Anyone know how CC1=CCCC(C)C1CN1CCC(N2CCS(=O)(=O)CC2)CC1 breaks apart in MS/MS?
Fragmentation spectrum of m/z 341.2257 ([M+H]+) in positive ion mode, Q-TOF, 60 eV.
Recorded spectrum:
strong (>30%): 81.071 [C6H9+] 98.097 [C6H12N+] 206.191 [C14H24N+]
medium (5-30%): 70.066 [C4H8N+] 77.040 [C6H5+] 79.055 [C6H7+] 91.055 [C7H7+] 93.071 [C7H9+] 95.086 [C7H11+] 96.081 [C6H10N+] 105.070 [C8H9+] 121.102 [C9H13+] 123.118 [C9H15+] 124.113 [C8H14N+] 150.129 [C10H16N+] 152.144 [C10H18N+] 164.145 [C11H18N+]
weak (<5%): 82.067 [C5H8N+] 84.081 [C5H10N+] 109.089 [C7H11N+]
Ion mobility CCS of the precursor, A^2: 185.5
